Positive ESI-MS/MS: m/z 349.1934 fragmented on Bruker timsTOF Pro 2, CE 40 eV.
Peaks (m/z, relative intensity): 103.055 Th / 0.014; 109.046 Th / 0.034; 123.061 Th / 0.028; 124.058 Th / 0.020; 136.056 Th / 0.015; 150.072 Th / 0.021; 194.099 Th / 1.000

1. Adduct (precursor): [M+H]+
2. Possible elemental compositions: C19H25FN2O3 (+3.5 ppm), C27H24 (-4.8 ppm), C17H33O3PS (-7.7 ppm), C17H25ClN6 (+9.2 ppm); 40 CHNOPSFCl formulas within 10 ppm
3. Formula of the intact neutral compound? C19H25FN2O3
4. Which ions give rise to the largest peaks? 194.099 C11H13FNO+; 109.046 C7H6F+
5. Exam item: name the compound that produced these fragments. 2-(2-fluorophenyl)-2-(morpholin-4-yl)-1-{7-oxa-1-azaspiro[3.5]nonan-1-yl}ethan-1-one
6. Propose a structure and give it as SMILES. C1CC2(CCO1)CCN2C(=O)C(c1ccccc1F)N1CCOCC1
